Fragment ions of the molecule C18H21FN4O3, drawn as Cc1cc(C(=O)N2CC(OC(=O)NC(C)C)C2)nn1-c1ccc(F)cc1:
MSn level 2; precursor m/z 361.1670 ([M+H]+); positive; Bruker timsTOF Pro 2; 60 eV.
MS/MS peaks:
203.0615 100 C11H8FN2O+
160.0432 98 C9H5FN2+
134.0397 61
148.0554 26
174.0599 16 C10H7FN2+
299.1627 11
173.0495 7 C10H6FN2+
107.0292 6
202.0787 5 C11H9FN3+
155.0614 5
136.0565 5
135.0474 4
121.0447 3
158.0407 3 C10H5FN+
90.0330 3
128.0480 3
123.0644 2
128.0569 2
132.0264 2
161.0385 2
